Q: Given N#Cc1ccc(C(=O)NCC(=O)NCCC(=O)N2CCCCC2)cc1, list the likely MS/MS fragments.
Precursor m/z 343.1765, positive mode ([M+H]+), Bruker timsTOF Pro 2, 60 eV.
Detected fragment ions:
# big peaks
130.029 [C8H4NO+] 102.034 [C7H4N+] 86.097 [C5H12N+]
# mid-size peaks
140.107 [C8H14NO+] 112.076 [C6H10NO+] 69.070 [C5H9+]
# small peaks
84.081 [C5H10N+] 128.107 [C7H14NO+]
Collision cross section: 192.1
